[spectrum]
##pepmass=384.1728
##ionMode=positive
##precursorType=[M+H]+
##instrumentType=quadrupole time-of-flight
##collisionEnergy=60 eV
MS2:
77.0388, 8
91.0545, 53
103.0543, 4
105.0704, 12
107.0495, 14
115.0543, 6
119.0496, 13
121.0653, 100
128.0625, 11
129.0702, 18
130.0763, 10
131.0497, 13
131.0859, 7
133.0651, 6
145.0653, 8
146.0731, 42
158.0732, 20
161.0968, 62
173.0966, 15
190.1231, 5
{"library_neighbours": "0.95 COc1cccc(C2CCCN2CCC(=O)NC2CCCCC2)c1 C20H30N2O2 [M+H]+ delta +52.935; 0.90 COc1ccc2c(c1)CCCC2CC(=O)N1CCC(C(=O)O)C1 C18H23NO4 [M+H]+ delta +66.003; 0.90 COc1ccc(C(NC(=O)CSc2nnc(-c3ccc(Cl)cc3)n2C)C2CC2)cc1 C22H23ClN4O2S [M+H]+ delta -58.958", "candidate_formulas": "C21H22FN3O3 (+2.6 ppm), C21H22F5N (-4.5 ppm), C15H31Cl2N5S (-5.7 ppm), C17H18FN9O (+9.6 ppm), C10H26N9O3PS (+10.0 ppm); 81 CHNOPSFCl formulas within 10 ppm", "formula": "C21H22FN3O3", "precursor_ion": "C21H23FN3O3+", "fragments": "129.0702 C10H9+; 121.0653 C8H9O+; 91.0545 C7H7+", "rdbe": "12", "groups": "methoxy; tertiary amine; benzene ring; pyrrolidine; aryl fluoride", "name": "3-[(4-fluorophenoxy)methyl]-5-{[2-(3-methoxyphenyl)pyrrolidin-1-yl]methyl}-1,2,4-oxadiazole", "smiles": "COc1cccc(C2CCCN2Cc2nc(COc3ccc(F)cc3)no2)c1"}
